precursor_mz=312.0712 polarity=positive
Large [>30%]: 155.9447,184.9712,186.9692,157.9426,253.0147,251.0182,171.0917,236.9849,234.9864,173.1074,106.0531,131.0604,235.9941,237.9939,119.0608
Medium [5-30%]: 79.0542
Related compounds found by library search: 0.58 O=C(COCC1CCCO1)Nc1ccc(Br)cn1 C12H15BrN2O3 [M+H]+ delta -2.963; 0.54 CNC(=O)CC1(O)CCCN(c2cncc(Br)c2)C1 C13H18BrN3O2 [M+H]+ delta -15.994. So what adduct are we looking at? [M+H]+. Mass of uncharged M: 311.0633. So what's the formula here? C13H18BrN3O. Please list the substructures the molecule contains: amide, pyridine, piperidine, aryl bromide. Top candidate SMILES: NC(=O)CCC1CCCN(c2cncc(Br)c2)C1. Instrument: Bruker timsTOF Pro 2. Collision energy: 60 eV. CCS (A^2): 162.6.
